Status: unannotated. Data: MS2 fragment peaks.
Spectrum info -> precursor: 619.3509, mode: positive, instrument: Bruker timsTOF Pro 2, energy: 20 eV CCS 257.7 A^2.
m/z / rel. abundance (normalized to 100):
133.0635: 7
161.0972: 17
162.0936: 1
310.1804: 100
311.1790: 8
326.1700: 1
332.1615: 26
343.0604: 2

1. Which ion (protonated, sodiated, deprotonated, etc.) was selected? [2M+H]+
2. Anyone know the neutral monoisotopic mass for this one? 309.1729
3. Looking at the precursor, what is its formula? C40H47N2O4+
4. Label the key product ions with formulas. 310.1804 C20H24NO2+, 161.0972 C11H13O+, 133.0635 C9H9O+
5. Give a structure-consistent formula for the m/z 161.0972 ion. C11H13O+
6. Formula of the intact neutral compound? C20H23NO2
7. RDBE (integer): 10
8. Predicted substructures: amide; benzene ring
9. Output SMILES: CCOc1cccc(C2CC2NC(=O)c2ccc(C)c(C)c2)c1
